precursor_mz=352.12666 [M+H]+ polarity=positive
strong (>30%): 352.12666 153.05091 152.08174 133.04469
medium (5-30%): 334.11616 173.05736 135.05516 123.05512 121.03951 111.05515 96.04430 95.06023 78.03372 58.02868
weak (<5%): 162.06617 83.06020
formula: C17H16F3N3O2
fragments: 173.05736 C9H8F3+; 153.05091 C9H7F2+; 152.08174 C7H10N3O+; 135.05516 C7H7N2O+; 133.04469 C9H6F+; 123.05512 C6H7N2O+; 121.03951 C6H5N2O+; 95.06023 C5H7N2+
smiles: CNC(=O)c1ccc(NC(=O)C(C)c2ccc(C(F)(F)F)cc2)nc1
instrument: Orbitrap ID-X, MSn scans merged into one pseudo-MS2
collision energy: stepped or merged NCE 15/20/30/40/60
